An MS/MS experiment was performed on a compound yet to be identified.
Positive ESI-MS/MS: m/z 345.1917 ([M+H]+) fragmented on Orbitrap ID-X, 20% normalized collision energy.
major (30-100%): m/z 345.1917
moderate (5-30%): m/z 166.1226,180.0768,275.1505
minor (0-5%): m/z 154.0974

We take [M+H]+, so the intact neutral weighs 345.1917 - 1.0073 = 344.1844 Da.
Note: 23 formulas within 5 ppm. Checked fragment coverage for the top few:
C18H24N4O3 -1.2 ppm, 100%
C13H25ClN8O +1.3 ppm, 100%
C12H25N8O2P +1.8 ppm, 100%
Result: C18H24N4O3 (-1.2 ppm, RDBE 9). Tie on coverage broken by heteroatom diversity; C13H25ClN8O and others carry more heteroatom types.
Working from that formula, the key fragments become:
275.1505 C14H19N4O2+, loss of C4H6O
180.0768 C8H10N3O2+, loss of C10H15NO
166.1226 C10H16NO+, loss of C8H9N3O2
Here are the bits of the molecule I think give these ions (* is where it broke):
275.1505 *n1cc(NC(=O)Nc2ccc(OCCCC)cc2)cn1
180.0768 *C(=O)Nc1cnn(C2CCOC2)c1
166.1226 *Nc1ccc(OCCCC)cc1
So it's CCCCOc1ccc(NC(=O)Nc2cnn(C3CCOC3)c2)cc1, which fits C18H24N4O3.
